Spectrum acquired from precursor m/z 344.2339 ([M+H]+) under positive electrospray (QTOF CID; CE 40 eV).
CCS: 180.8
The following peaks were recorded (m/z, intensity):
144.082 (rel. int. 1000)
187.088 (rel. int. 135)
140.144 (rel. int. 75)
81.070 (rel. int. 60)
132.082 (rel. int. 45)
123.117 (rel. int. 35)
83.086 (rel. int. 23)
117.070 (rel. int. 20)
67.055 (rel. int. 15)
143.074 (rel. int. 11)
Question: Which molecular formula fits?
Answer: C20H29N3O2
Question: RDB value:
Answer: 8
Question: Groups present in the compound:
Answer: alcohol; urea; benzene ring; indole
Question: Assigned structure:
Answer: CC(O)(CNC(=O)NCCc1c[nH]c2ccccc12)C1CCCCC1
